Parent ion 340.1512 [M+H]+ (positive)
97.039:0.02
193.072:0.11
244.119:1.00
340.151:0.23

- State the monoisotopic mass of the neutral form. 339.1444
- Which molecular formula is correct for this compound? C16H17N7O2
- Formula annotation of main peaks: 244.119 C12H14N5O+
- Notes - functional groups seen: amide; pyrrolidine; pyrimidine
- Structure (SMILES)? Cc1cc(C)n2nc(C(=O)N3CCC(Oc4ncccn4)C3)nc2n1
- Which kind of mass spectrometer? Orbitrap ID-X
- Which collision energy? NCE 20%
